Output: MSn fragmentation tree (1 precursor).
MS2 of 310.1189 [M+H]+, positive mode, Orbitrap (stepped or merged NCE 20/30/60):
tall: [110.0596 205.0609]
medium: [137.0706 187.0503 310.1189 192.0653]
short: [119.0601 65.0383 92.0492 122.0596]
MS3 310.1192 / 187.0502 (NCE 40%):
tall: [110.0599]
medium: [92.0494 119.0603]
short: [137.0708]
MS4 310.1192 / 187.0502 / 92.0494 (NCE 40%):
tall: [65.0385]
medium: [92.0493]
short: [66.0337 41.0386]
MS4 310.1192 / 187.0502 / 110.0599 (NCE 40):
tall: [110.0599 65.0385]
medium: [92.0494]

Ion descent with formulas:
C17H16N3O3+, minus C7H9NO gives C10H7N2O2+, minus C4HNO2 gives C6H6N+
FORMULA	C17H15N3O3
SMILES	COc1ccc(NC(=O)c2cnc3c(C)cccn3c2=O)cc1
